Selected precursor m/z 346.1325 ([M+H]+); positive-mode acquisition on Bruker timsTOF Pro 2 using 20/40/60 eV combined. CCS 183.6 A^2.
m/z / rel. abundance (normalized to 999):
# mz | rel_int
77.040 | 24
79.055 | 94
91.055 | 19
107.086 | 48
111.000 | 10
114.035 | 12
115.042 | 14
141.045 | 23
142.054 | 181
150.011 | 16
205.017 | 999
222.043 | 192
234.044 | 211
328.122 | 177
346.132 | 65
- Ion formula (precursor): C18H21ClN3O2+
- Give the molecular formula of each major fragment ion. 328.122 C18H19ClN3O+; 234.044 C11H9ClN3O+; 222.043 C10H9ClN3O+; 205.017 C10H6ClN2O+; 107.086 C8H11+; 79.055 C6H7+
- The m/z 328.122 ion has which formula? C18H19ClN3O+
- Annotated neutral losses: H2O (water) to 328.122
- Signature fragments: 77.040 = phenyl
- From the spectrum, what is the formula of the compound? C18H20ClN3O2
- What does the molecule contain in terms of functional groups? amide; alcohol; benzene ring; pyrrolidine; pyrazole; aryl chloride
- Any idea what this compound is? 1-[1-(4-chlorophenyl)-1H-pyrazole-3-carbonyl]-1-azaspiro[4.4]nonan-4-ol
- Structure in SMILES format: O=C(c1ccn(-c2ccc(Cl)cc2)n1)N1CCC(O)C12CCCC2
